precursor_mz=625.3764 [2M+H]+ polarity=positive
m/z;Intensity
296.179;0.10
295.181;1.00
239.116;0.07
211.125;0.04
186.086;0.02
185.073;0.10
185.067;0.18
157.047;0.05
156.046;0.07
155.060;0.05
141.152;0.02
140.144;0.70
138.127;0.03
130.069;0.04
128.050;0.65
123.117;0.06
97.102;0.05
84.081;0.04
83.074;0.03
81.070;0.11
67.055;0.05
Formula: C19H24N2O2
Groups: amide, alcohol, benzene ring, pyridine, pyrrolidine
Smiles: CC(C)CC1(CO)CCCN1C(=O)c1nccc2ccccc12
Name: [1-(isoquinoline-1-carbonyl)-2-(2-methylpropyl)pyrrolidin-2-yl]methanol
Instrument: Bruker timsTOF Pro 2
Collision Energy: 60 eV
Ccs: 245.8
